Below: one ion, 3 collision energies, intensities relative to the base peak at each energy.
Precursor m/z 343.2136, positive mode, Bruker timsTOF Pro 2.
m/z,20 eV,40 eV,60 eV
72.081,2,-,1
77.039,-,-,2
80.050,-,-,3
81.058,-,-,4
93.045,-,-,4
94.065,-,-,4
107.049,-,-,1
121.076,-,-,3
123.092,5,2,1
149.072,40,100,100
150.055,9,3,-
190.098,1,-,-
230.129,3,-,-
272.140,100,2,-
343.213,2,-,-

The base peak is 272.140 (C15H18N3O2+) when the collision energy is low and 149.072 (C8H9N2O+) when it is high.
What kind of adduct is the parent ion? [M+H]+
For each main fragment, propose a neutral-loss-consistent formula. 272.140 C15H18N3O2+; 149.072 C8H9N2O+
Composition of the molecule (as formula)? C19H26N4O2
Identify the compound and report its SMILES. Cc1ccc(C(CNC(=O)c2c3c(nn2C)CCC3)N2CCCC2)o1
